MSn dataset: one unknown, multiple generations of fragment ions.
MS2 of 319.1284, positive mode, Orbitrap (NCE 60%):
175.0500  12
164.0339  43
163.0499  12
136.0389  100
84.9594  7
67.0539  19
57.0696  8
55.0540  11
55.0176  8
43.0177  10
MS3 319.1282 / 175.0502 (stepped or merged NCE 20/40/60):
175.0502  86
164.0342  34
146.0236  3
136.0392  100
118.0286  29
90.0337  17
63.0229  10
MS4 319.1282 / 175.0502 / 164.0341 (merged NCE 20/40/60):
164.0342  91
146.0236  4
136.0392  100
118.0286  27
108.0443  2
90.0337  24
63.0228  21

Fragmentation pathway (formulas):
C16H19N2O5+, minus C7H12O3 gives C9H7N2O2+
{"adduct": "[M+H]+", "formula": "C16H18N2O5", "smiles": "O=C(O)CCN(C(=O)c1nccc2occc12)C1CCOCC1"}
